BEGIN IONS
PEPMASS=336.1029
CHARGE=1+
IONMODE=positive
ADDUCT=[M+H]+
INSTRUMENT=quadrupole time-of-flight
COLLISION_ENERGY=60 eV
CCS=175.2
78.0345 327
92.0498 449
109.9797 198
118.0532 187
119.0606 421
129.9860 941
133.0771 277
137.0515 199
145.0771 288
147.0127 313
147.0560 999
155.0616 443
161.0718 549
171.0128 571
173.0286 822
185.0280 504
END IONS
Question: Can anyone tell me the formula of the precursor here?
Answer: C15H16ClFN5O+
Question: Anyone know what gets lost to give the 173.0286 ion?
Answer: C8H9N3O
Question: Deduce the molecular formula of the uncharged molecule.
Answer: C15H15ClFN5O
Question: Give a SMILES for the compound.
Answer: NC(=O)c1cccnc1N1CCN(c2ncc(Cl)cc2F)CC1
